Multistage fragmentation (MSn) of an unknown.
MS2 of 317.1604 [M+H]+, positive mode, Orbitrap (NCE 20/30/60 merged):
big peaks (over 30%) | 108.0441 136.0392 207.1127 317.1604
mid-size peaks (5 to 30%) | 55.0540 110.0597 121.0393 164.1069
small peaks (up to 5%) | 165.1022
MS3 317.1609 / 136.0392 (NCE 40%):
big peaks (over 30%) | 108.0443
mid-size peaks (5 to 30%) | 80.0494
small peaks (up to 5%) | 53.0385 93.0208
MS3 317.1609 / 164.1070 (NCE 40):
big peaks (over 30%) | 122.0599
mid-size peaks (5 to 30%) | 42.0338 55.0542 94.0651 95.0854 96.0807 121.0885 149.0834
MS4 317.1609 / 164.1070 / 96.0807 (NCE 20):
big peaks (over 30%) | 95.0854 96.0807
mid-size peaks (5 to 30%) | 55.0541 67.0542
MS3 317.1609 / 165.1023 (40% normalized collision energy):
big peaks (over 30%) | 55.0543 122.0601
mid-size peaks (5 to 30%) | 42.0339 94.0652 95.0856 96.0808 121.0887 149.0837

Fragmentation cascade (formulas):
C16H21N4O3+, minus C9H15N3O gives C7H6NO2+
C16H21N4O3+, minus C7H8N2O2 gives C9H13N2O+
Q: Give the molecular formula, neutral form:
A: C16H20N4O3
Q: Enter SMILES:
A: n1c(C2CC2)noc1C(NC(=O)c1cccc(=O)n1C)C(C)C
